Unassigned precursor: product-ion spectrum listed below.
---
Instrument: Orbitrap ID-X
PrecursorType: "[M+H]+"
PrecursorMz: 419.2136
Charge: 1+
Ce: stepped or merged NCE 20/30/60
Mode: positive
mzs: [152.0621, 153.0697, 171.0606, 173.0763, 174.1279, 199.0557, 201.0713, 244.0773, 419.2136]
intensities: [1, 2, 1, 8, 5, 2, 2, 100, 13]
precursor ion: C26H28FN2O2+
formula: C26H27FN2O2
rdbe: 14
groups: amide; tertiary amine; benzene ring; pyrrolidine; aryl fluoride
smiles: Cc1cc(C)cc(C2CCCN2Cc2ccc(Oc3ccc(C(N)=O)cc3F)cc2)c1
name: Aticaprant
